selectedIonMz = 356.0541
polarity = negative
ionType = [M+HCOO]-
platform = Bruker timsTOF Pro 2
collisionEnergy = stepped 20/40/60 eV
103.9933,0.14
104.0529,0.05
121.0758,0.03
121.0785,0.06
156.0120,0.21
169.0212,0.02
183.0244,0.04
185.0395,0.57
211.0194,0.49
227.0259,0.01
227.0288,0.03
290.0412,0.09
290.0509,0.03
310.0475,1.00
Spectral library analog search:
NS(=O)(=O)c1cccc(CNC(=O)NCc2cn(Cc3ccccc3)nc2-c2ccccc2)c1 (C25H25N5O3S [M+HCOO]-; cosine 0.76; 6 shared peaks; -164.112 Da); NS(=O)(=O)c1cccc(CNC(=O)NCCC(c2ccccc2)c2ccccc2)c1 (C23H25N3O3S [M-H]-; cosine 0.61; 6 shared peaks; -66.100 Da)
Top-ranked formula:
C10H12F3N3O3S
Identify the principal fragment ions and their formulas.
310.0475 C10H11F3N3O3S-, 290.0412 C10H10F2N3O3S-, 185.0395 C7H9N2O2S-, 156.0120 C6H6NO2S-
Assigned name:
1-[(4-sulfamoylphenyl)methyl]-3-(2,2,2-trifluoroethyl)urea
Proposed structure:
c1(S(N)(=O)=O)ccc(CNC(=O)NCC(F)(F)F)cc1
